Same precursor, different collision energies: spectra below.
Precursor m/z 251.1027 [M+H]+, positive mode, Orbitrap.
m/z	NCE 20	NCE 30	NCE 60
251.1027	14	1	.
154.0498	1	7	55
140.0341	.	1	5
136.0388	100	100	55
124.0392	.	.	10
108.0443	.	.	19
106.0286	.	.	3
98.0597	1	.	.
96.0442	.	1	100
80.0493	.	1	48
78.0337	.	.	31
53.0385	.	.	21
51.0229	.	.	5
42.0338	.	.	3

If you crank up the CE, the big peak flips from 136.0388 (C7H6NO2+) to 96.0442 (C5H6NO+).
Question: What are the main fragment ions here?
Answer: 136.0388 C7H6NO2+; 124.0392 C6H6NO2+; 108.0443 C6H6NO+; 96.0442 C5H6NO+; 80.0493 C5H6N+; 78.0337 C5H4N+; 53.0385 C4H5+
Question: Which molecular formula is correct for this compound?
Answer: C12H14N2O4
Question: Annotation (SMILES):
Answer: COc1ncccc1C(=O)N1CCC(C(=O)O)C1
